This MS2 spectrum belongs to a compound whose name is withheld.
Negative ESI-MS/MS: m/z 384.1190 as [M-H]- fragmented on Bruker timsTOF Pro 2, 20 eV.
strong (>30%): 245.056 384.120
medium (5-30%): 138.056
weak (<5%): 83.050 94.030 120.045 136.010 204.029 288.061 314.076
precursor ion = C20H19FN3O2S-
formula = C20H20FN3O2S
groups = amide; alcohol; benzene ring; thiophene; pyrazole; aryl fluoride
smiles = C1C(O)CC12CC2NC(=O)c1cc2c(C)nn(Cc3ccc(F)cc3)c2s1
name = 1-[(4-fluorophenyl)methyl]-N-{5-hydroxyspiro[2.3]hexan-1-yl}-3-methyl-1H-thieno[2,3-c]pyrazole-5-carboxamide
